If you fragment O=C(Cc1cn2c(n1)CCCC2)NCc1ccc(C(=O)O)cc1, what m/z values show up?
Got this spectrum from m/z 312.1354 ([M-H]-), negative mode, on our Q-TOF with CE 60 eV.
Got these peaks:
| m/z | rel. int. | ion |
|---|---|---|
| 107.062 | 100 | C6H7N2- |
| 131.061 | 27 | C8H7N2- |
| 133.077 | 26 | C8H9N2- |
| 135.093 | 19 | C8H11N2- |
| 106.053 | 9 | C6H6N2- |
CCS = 170.3
